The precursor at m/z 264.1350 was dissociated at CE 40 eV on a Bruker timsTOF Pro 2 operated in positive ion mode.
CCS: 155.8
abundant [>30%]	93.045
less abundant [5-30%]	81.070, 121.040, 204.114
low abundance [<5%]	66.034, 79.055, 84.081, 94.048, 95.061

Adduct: [M+H]+
Candidate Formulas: C10H18FN3O4 (-1.6 ppm), C13H17N3O3 (+2.8 ppm), C11H22NO4P (-3.5 ppm), C11H14FN7 (-6.6 ppm), C13H17F4N (-7.6 ppm); 11 CHNOPSFCl formulas within 10 ppm
Formula: C13H17N3O3
Smiles: Cc1nccnc1C(=O)N1CCCCC1CC(=O)O
